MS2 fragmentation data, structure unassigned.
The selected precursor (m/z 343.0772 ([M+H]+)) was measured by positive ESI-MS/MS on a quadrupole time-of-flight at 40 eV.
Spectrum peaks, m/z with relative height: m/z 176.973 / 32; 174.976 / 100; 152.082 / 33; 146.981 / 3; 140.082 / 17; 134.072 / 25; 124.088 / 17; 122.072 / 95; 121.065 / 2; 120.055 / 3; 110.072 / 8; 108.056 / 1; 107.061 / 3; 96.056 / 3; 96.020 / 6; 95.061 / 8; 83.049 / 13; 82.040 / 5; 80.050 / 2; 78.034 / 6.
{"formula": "C14H13ClF2N4O2", "smiles": "O=C(NCC1CCOC1c1ncn[nH]1)c1c(F)ccc(F)c1Cl"}
